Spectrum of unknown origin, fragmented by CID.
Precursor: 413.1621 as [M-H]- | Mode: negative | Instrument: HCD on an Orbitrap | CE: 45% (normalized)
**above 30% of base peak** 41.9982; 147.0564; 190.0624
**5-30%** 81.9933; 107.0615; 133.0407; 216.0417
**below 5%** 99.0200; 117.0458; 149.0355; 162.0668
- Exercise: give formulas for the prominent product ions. 216.0417 C10H6N3O3-, 190.0624 C9H8N3O2-, 147.0564 C8H7N2O-, 133.0407 C7H5N2O-, 41.9982 CNO-
- Anyone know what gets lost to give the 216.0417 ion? C14H15N
- From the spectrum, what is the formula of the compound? C24H22N4O3
- Compound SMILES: Cc1ccc(-c2cccc(CNC(=O)Nc3cccc(N4C(=O)CNC4=O)c3)c2)cc1
